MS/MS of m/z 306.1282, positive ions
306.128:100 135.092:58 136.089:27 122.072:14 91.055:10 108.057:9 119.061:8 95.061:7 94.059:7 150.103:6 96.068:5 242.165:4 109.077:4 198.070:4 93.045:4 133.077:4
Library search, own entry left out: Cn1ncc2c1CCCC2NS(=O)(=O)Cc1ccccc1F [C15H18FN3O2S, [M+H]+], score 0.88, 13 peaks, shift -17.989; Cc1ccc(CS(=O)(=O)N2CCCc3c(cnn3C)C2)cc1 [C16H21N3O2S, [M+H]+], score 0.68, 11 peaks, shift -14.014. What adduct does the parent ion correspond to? [M+H]+. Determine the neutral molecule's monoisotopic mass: 305.1198. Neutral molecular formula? C15H19N3O2S. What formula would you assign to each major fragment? 135.092 C8H11N2+, 122.072 C6H8N3+, 119.061 C7H7N2+, 95.061 C5H7N2+, 91.055 C7H7+. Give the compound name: N-(2-methyl-4,5,6,7-tetrahydro-2H-indazol-4-yl)-1-phenylmethanesulfonamide. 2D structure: Cn1cc2c(n1)CCCC2NS(=O)(=O)Cc1ccccc1. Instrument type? Bruker timsTOF Pro 2. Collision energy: stepped 20/40/60 eV. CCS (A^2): 170.9.
